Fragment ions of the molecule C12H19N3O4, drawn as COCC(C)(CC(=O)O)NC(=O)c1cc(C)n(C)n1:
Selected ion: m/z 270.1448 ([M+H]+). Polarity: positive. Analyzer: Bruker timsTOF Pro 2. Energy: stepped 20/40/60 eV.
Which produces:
ABUNDANT:
123.056 [C6H7N2O+]
LESS ABUNDANT:
113.060 [C6H9O2+]; 238.119 [C11H16N3O3+]; 252.135 [C12H18N3O3+]; 140.082 [C6H10N3O+]; 122.072 [C6H8N3+]; 99.044 [C5H7O2+]
LOW ABUNDANCE:
210.124 [C10H16N3O2+]; 81.034 [C5H5O+]
CCS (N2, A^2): 160.6
